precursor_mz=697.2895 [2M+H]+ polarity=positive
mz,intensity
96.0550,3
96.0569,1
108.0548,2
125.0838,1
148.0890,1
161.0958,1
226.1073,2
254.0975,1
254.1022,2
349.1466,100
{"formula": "C17H18F2N4O2", "precursor_ion": "C34H37F4N8O4+", "fragments": "349.1466 C17H19F2N4O2+", "smiles": "C1CC(Nc2cccnn2)CCN1C(=O)COc1ccc(F)cc1F", "instrument": "Bruker timsTOF Pro 2", "collision_energy": "20/40/60 eV combined", "ccs": "245.7"}
